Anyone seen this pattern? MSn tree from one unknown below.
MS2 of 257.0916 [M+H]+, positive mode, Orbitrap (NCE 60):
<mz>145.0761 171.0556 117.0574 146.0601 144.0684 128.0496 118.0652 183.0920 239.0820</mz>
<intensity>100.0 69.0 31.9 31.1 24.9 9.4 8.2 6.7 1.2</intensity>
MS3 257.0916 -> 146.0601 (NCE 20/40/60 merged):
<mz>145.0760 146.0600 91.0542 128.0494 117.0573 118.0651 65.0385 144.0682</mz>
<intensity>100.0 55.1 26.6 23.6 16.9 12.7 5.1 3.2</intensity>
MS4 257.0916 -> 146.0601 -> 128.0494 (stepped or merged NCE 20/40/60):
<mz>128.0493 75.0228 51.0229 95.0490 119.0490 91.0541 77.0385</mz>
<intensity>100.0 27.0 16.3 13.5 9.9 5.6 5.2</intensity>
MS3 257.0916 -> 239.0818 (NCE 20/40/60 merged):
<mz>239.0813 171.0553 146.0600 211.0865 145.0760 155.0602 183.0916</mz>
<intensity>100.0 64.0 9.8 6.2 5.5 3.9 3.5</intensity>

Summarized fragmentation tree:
C14H13N2O3+ -(H2O)-> C14H11N2O2+
FORMULA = C14H12N2O3
SMILES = O=C(O)C1CC1C(=O)Nc1ccc2ncccc2c1
